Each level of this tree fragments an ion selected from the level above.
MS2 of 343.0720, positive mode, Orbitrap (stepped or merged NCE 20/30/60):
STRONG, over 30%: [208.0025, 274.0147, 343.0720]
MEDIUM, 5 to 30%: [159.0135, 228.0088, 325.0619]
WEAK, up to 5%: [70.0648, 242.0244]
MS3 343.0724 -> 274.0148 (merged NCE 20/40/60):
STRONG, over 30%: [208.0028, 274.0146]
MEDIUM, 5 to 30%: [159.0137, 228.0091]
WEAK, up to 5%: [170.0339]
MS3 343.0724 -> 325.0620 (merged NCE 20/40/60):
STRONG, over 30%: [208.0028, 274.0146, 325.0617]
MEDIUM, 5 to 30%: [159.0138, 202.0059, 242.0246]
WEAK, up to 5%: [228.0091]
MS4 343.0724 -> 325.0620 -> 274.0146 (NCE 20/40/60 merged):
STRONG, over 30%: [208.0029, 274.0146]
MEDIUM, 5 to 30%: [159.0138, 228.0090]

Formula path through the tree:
C15H14F3N2O2S+ -(H2O)-> C15H12F3N2OS+ -(CH6FN)-> C14H6F2NOS+
Adduct: [M+H]+
Formula: C15H13F3N2O2S
Smiles: CC1(O)CN(C(=O)c2nc(-c3cccc(C(F)(F)F)c3)cs2)C1
